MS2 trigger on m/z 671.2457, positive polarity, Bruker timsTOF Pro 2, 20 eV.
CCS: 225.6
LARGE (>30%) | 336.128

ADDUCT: [2M+H]+
NEUTRAL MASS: 335.1194
FORMULA: C15H15F2N5O2
RDBE: 10
